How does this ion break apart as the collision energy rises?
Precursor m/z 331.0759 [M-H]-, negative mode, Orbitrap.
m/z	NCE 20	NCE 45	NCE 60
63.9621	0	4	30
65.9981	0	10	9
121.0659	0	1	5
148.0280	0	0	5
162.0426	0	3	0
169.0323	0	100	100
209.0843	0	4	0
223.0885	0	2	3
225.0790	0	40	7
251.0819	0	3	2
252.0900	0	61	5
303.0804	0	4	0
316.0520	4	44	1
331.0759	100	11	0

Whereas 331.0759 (C16H15N2O4S-) is the most intense fragment under gentle conditions, 169.0323 (C8H9O2S-) prevails under harsh ones.
FRAGMENTS	316.0520 C15H12N2O4S-, 169.0323 C8H9O2S-, 63.9621 O2S-
FORMULA	C16H16N2O4S
SMILES	CCc1ccc(S(=O)(=O)Nc2ccc3c(c2)oc(=O)n3C)cc1
NAME	4-ETHYL-N-(3-METHYL-2-OXO-2,3-DIHYDRO-1,3-BENZOXAZOL-6-YL)BENZENE-1-SULFONAMIDE
